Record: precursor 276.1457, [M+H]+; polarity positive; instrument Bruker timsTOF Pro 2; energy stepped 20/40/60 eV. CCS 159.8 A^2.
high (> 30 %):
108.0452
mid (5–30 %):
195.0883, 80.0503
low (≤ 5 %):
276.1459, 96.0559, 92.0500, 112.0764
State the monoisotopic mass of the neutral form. 275.1382
Single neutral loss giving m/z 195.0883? C5H7N
Q: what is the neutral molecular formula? C13H17N5O2
How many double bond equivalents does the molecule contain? 8
Moieties: amide, methoxy, pyrrolidine
Propose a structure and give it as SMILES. COC1CN(C(=O)c2cccn2C)CC1c1c[nH]nn1
